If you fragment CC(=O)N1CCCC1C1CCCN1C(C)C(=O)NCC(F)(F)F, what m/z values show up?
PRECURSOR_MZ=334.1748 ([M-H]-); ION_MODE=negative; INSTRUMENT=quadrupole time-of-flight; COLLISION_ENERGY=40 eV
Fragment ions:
strong (>30%): 292.1630 [C13H21F3N3O-]
medium (5-30%): 81.0461 [C4H5N2-] 68.9950 [CF3-] 68.9991 217.1397
Collision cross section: 173.7
